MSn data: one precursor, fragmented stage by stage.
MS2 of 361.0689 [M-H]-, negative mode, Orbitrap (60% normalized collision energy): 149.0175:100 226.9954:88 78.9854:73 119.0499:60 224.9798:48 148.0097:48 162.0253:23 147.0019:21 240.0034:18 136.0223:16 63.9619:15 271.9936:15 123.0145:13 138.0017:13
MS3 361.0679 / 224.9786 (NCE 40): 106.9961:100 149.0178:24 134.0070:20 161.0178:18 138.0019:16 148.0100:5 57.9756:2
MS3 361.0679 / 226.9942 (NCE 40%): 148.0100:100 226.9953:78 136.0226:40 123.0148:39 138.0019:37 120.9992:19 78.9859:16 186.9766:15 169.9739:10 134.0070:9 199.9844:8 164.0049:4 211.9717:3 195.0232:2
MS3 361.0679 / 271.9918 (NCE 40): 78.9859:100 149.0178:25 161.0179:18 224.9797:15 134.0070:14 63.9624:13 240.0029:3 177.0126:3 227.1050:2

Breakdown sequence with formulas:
C17H17N2O3S2-, minus C9H12O gives C8H5N2O2S2-
C17H17N2O3S2-, minus C9H10O gives C8H7N2O2S2-
{"formula": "C17H18N2O3S2", "name": "4-methanesulfonyl-N-[2-(4-methoxyphenyl)ethyl]-1,3-benzothiazol-2-amine", "smiles": "COc1ccc(CCNc2nc3c(S(C)(=O)=O)cccc3s2)cc1"}
